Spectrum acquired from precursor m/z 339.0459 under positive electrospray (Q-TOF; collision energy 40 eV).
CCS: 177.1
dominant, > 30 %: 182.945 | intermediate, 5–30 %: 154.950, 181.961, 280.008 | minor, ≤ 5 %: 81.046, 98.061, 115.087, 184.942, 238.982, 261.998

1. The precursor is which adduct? [M+H]+
2. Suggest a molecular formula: C13H15BrN4O2
3. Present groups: amide; secondary amine; benzene ring; aryl bromide
4. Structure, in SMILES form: CC(CC(N)=O)NCc1noc(-c2cccc(Br)c2)n1
